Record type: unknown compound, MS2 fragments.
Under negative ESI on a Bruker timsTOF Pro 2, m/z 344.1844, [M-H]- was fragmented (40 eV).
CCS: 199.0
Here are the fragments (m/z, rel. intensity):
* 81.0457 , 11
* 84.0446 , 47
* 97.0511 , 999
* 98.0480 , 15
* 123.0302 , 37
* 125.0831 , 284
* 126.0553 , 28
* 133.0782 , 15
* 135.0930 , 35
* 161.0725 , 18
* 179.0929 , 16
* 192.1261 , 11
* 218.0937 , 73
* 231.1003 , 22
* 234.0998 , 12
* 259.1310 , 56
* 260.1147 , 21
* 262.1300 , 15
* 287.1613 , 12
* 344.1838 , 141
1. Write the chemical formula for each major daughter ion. 218.0937 C11H12N3O2-, 125.0831 C5H9N4-, 97.0511 C3H5N4-
2. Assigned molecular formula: C16H23N7O2
3. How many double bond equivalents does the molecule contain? 9
4. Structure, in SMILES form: CCn1nc(C)nc1NC(=O)C1CCC(=O)N(C)C1c1nccn1C
